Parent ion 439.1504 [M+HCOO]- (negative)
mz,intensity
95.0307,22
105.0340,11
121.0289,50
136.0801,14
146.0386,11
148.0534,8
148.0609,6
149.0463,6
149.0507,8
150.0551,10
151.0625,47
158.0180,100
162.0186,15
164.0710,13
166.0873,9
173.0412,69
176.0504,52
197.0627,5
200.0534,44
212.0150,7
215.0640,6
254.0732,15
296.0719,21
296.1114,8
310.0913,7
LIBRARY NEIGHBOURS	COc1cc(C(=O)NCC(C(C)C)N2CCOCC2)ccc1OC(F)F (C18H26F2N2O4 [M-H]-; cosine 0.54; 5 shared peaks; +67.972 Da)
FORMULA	C20H21F3N2O3
FRAGMENTS	158.0180 C7H4F2O2-; 121.0289 C7H5O2-; 95.0307 C6H4F-
RDBE	10
SMILES	COc1cc(CN(C)C(=O)NC2CC2c2ccc(F)cc2)ccc1OC(F)F
NAME	1-{[4-(difluoromethoxy)-3-methoxyphenyl]methyl}-3-[(1R,2S)-2-(4-fluorophenyl)cyclopropyl]-1-methylurea
INSTRUMENT	Bruker timsTOF Pro 2
COLLISION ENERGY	60 eV
CCS	203.9
